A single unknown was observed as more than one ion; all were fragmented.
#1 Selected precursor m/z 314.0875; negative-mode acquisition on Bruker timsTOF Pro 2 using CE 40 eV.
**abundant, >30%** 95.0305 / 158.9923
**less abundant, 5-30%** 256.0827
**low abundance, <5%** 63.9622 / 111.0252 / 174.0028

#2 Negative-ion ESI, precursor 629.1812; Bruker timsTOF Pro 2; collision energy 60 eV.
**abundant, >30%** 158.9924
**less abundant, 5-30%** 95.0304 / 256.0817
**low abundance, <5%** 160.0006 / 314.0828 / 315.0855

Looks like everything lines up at 315.0948 from 314.0875 as [M-H]-, 315.0942 from 629.1812 as [2M-H]- neutral.
Formula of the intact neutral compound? C14H18FNO4S. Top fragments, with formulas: from the [M-H]- precursor, 256.0827 C12H15FNO2S-, 158.9923 C6H4FO2S-, 95.0305 C6H4F-. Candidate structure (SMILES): O=C(O)CN(C1CCCCC1)S(=O)(=O)c1ccc(F)cc1.
